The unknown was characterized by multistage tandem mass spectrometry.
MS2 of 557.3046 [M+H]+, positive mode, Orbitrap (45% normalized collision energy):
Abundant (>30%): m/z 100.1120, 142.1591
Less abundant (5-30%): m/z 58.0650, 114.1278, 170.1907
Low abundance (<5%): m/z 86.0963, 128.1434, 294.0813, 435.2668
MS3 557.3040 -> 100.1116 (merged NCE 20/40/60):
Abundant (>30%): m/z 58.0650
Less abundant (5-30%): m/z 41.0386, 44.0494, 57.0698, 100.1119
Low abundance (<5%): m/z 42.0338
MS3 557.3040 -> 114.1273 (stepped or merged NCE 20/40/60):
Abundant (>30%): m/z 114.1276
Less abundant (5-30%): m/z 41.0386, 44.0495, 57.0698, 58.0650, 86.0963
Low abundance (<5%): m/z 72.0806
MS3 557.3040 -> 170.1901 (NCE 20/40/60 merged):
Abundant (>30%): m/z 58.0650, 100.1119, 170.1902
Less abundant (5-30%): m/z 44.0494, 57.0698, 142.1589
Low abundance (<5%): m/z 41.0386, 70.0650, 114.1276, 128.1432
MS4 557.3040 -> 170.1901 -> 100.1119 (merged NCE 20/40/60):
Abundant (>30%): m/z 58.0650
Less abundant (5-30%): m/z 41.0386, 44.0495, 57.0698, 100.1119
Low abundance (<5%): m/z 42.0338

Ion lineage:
C31H45N2O5S+ -(C25H31NO5S)-> C6H14N+
C31H45N2O5S+ -(C24H29NO5S)-> C7H16N+
C31H45N2O5S+ -(C20H21NO5S)-> C11H24N+ -(C5H10)-> C6H14N+
Question: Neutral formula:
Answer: C31H44N2O5S
Question: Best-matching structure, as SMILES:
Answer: CCCCc1oc2ccc(NS(C)(=O)=O)cc2c1C(=O)c1ccc(OCCCN(CCCC)CCCC)cc1
Question: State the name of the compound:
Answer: Dronedarone
